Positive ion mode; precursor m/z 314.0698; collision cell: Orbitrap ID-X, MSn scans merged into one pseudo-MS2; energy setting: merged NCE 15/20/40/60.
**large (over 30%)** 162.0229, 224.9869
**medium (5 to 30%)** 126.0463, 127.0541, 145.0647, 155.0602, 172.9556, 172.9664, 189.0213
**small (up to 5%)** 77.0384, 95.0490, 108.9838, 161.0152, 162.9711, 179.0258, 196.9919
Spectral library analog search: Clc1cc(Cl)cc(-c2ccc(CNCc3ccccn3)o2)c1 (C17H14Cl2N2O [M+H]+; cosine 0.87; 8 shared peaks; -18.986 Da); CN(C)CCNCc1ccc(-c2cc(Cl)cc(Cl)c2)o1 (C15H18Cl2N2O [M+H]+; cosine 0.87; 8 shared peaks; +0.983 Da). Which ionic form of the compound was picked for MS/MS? [M+H]+. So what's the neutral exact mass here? 313.0636. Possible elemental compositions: C11H9F2N5O4 (+0.8 ppm), C10H16FNO7S (-2.0 ppm), C15H17Cl2NO2 (-3.5 ppm), C14H8FN5O3 (+4.5 ppm); 30 CHNOPSFCl formulas within 5 ppm. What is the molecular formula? C15H17Cl2NO2. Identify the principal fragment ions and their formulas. 224.9869 C11H7Cl2O+, 162.0229 C10H7Cl+, 161.0152 C10H6Cl+, 77.0384 C6H5+. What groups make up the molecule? alcohol, secondary amine, benzene ring, furan, aryl chloride. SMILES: CC(C)(CO)NCc1ccc(-c2ccc(Cl)cc2Cl)o1.
